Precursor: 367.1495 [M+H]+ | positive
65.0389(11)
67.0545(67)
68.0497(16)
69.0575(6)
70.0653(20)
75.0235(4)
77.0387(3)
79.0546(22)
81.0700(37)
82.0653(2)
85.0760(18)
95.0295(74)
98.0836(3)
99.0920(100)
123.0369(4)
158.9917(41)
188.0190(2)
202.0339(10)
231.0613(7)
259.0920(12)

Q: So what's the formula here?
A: C18H23FN2O3S
Q: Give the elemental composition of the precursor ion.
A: C18H24FN2O3S+
Q: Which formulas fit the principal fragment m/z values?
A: 158.9917 C6H4FO2S+; 99.0920 C5H11N2+; 95.0295 C6H4F+; 81.0700 C6H9+; 67.0545 C5H7+
Q: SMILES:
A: O=C(CC1C=CCC1)N1CCCN(S(=O)(=O)c2ccc(F)cc2)CC1
Q: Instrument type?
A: Bruker timsTOF Pro 2
Q: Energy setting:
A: 60 eV
Q: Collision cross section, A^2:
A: 180.4
